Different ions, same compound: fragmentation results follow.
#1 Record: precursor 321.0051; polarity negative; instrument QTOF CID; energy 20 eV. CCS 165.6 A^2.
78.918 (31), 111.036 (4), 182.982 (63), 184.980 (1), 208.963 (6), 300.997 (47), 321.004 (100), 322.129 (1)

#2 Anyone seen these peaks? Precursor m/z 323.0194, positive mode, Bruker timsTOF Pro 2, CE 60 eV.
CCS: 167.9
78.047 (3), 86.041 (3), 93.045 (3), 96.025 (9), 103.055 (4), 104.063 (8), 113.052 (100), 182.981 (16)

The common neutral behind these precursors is 322.0124 from 321.0051 as [M-H]-; 322.0121 from 323.0194 as [M+H]+.
Formula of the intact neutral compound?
C14H12BrFN2O
Interpreted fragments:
from the [M-H]- precursor, 300.997 C14H10BrN2O-, 208.963 C9H6BrO-, 182.982 C8H8Br-, 111.036 C5H4FN2-, 78.918 Br-
Canonical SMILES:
Cc1cc(Br)ccc1CC(=O)Nc1ccncc1F
